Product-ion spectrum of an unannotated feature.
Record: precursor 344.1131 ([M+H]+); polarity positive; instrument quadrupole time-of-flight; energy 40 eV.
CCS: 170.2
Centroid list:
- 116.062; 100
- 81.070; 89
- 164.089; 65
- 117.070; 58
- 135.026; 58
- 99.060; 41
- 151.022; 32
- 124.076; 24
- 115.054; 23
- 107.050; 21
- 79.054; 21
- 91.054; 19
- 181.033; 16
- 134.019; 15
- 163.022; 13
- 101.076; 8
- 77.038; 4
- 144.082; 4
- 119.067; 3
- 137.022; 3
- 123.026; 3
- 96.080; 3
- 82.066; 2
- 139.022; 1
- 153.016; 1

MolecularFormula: C16H19F2NO3S. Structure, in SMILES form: O=C(NC1CCS(=O)(=O)c2ccccc21)C1(C(F)F)CCCC1.
